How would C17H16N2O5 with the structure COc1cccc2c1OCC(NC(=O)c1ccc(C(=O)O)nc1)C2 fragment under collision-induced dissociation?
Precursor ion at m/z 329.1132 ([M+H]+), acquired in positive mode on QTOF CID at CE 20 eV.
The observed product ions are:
103.054: 20 | 106.029: 107 | 123.056: 38 | 131.049: 120 | 135.044: 23 | 161.060: 324 | 162.067: 201 | 163.075: 89 | 283.108: 999 | 285.124: 303 | 311.103: 482 | 329.113: 995
Collision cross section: 183.6
